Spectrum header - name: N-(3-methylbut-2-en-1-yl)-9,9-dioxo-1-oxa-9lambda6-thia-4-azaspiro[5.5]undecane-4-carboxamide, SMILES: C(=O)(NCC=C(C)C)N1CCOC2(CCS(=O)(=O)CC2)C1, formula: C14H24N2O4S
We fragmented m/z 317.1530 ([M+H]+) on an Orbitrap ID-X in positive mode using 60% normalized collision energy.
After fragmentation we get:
less abundant (5-30%) at m/z 42.0337 [C2H4N+]; 44.0493 [C2H6N+]; 79.0539 [C6H7+]; 88.0390 [C3H6NO2+]; 163.0423 [C6H11O3S+]; 166.0862 [C9H12NO2+].
abundant (30-100%) at m/z 70.0284 [C3H4NO+]; 81.0696 [C6H9+].
